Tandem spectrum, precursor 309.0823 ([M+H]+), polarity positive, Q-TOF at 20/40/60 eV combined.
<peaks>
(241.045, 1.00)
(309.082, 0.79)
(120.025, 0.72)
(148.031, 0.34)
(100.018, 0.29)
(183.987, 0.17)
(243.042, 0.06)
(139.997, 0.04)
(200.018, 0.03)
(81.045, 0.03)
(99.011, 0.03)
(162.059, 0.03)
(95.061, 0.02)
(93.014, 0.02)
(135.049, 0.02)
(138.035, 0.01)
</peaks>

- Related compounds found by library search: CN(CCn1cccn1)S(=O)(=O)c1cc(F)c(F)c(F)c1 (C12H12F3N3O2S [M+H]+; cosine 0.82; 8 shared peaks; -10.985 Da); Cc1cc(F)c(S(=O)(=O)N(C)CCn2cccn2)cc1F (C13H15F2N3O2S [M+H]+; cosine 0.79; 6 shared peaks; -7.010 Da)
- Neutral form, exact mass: 308.0743
- Which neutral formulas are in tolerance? C12H20O5S2 (-0.6 ppm), C13H13FN4O2S (+2.3 ppm), C20H14ClF (-5.8 ppm), C9H19ClF2N2O3S (-7.4 ppm); 65 CHNOPSFCl formulas within 10 ppm
- Empirical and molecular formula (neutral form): C13H13FN4O2S
- Neutral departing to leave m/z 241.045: C3H4N2
- Functional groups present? nitrile; sulfonamide; benzene ring; pyrazole; aryl fluoride
- Candidate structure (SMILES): CN(CCn1cccn1)S(=O)(=O)c1cccc(F)c1C#N
- Proposed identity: 2-cyano-3-fluoro-N-methyl-N-[2-(1H-pyrazol-1-yl)ethyl]benzene-1-sulfonamide
